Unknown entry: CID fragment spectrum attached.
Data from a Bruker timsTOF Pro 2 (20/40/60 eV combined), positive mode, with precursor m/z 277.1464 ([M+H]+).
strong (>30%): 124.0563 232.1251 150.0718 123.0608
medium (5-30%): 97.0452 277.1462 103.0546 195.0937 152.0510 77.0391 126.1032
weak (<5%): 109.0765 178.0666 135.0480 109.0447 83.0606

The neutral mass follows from [M+H]+ as 277.1464 - 1.0073 = 276.1391 Da.
A 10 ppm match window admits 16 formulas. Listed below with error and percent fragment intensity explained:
C13H24O4S -1.5 ppm, 47%
C14H17FN4O +1.8 ppm, 100%
C11H18F2N4O2 -2.4 ppm, 69%
C12H22FN2O2P -4.2 ppm, 72%
C7H14F2N10 +7.3 ppm, 70%
C14H17FN4O accounts for the largest share of fragment intensity and is selected (+1.8 ppm, RDBE 8).
Peak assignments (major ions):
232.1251 C13H15FN3+, loss of formamide (or NH3 + CO) (CH3NO)
195.0937 C10H12FN2O+, loss of C4H6N2
152.0510 C8H7FNO+, loss of C6H11N3
150.0718 C9H9FN+, loss of C5H9N3O
124.0563 C7H7FN+, loss of C7H11N3O
123.0608 C8H8F+, loss of C6H10N4O
97.0452 C6H6F+, loss of C8H12N4O
Parts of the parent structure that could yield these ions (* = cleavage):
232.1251 *C(NCCn1cc(C)cn1)c1ccc(F)cc1
195.0937 *CCNC(C(N)=O)c1ccc(F)cc1
152.0510 *C(C(N)=O)c1ccc(F)cc1
150.0718 *CCNC(*)c1ccc(F)cc1
Result: 2-(4-fluorophenyl)-2-{[2-(4-methyl-1H-pyrazol-1-yl)ethyl]amino}acetamide | C14H17FN4O | Cc1cnn(CCNC(C(N)=O)c2ccc(F)cc2)c1
